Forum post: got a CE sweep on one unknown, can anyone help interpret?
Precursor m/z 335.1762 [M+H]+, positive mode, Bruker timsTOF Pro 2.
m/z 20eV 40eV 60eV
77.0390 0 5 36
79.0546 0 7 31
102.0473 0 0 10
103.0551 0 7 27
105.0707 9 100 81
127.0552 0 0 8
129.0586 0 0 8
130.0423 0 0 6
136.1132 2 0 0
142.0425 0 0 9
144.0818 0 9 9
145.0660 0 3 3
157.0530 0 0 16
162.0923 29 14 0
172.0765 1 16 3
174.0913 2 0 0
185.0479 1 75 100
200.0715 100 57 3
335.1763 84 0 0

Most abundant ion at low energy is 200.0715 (C12H10NO2+); at high energy it is 185.0479 (C11H7NO2+).
Assign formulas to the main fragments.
200.0715 C12H10NO2+, 185.0479 C11H7NO2+, 172.0765 C11H10NO+, 162.0923 C10H12NO+, 157.0530 C10H7NO+, 105.0707 C8H9+, 103.0551 C8H7+, 79.0546 C6H7+
Formula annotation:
C21H22N2O2
What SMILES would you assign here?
COc1ccccc1-c1c[nH]cc1C(=O)N(C)CCc1ccccc1
